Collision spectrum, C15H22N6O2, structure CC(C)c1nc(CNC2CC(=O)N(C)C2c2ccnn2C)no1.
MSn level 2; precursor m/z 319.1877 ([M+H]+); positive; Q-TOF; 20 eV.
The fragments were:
strong (above 30% of base peak): m/z 95.061 [C5H7N2+], 176.084 [C9H10N3O+], 207.125 [C10H15N4O+], 288.147 [C14H18N5O2+], 319.189 [C15H23N6O2+]
medium (5-30%): m/z 148.088 [C8H10N3+], 150.103 [C8H12N3+], 164.083 [C8H10N3O+], 167.094 [C7H11N4O+], 178.098 [C9H12N3O+], 189.114 [C10H13N4+], 194.094 [C9H12N3O2+], 218.104 [C10H12N5O+], 237.136 [C11H17N4O2+], 249.146 [C11H17N6O+]
weak (below 5%): m/z 125.071 [C6H9N2O+], 133.077 [C8H9N2+], 195.125 [C9H15N4O+], 201.078 [C10H9N4O+], 246.135 [C12H16N5O+]
CCS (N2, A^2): 179.8
